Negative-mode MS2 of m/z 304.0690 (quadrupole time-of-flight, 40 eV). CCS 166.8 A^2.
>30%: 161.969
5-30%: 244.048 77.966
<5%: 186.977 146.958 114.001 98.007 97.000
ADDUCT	[M-H]-
NEUTRAL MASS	305.0756
PRECURSOR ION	C12H18NO4S2-
FRAGMENTS	244.048 C10H14NO2S2-; 161.969 C4H4NO2S2-; 77.966 NO2S-
NEUTRAL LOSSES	C2H4O2 (acetic acid) to 244.048
FORMULA	C12H19NO4S2
RDBE	4
GROUPS	carboxylic acid; sulfonamide; thiophene
SMILES	CC(C)(C)CC(CC(=O)O)NS(=O)(=O)c1ccsc1
NAME	5,5-dimethyl-3-(thiophene-3-sulfonamido)hexanoic acid
